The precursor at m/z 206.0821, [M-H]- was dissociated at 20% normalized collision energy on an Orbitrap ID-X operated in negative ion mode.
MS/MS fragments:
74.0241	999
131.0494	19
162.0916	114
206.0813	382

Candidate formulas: C11H13NO3 (-0.8 ppm), C6H14ClN5O (+3.3 ppm), C5H14N5O2P (+4.2 ppm); 4 CHNOPSFCl formulas within 5 ppm. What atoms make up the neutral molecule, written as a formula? C11H13NO3. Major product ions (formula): 74.0241 C2H4NO2-. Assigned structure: O=C(O)CNC(=O)CCc1ccccc1. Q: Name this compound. Phenylpropionylglycine.
